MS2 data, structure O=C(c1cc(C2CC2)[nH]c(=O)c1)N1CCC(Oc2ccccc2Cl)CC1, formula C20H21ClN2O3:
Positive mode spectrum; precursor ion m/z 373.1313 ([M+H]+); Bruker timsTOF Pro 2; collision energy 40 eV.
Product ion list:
# Peak m/z,INTENSITY,ion
84.0815,61,C5H10N+
106.0659,34,C7H8N+
107.0497,22,C7H7O+
134.0608,94,C8H8NO+
135.0683,1000,
162.0555,227,C9H8NO2+
177.1022,20,C10H13N2O+
191.0822,88,C10H11N2O2+
203.0818,66,C11H11N2O2+
245.1293,157,C14H17N2O2+
373.1324,107,C20H22ClN2O3+
